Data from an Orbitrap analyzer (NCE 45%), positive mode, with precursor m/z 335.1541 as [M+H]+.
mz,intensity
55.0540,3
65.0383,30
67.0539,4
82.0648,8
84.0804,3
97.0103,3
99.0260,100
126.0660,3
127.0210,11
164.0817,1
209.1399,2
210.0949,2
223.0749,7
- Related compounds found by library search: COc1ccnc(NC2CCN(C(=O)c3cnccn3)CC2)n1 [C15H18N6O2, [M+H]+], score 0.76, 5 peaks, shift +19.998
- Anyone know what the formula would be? C16H22N4O2S
- What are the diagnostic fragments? 84.0804 = tetrahydropyridinium (piperidine type)
- SMILES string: C1CN(C(=O)C23CSC(C2)C3)CCC1n1nc(C2CC2)[nH]c1=O
